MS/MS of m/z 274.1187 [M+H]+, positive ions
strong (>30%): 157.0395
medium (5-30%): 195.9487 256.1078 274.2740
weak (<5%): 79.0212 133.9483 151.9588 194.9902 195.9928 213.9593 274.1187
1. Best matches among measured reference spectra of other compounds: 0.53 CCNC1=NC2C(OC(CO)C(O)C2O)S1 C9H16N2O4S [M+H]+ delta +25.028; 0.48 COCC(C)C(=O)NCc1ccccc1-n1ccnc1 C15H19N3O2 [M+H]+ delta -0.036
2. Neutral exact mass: 273.1113
3. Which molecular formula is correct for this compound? C14H15N3O3
4. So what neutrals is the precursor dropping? H2O (water) to 256.1078
5. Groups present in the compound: carboxylic acid; amide; benzene ring
6. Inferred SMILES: O=C(O)CCCCNC(=O)c1ccc2nccnc2c1
7. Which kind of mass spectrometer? Orbitrap ID-X
8. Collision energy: 15% (normalized)
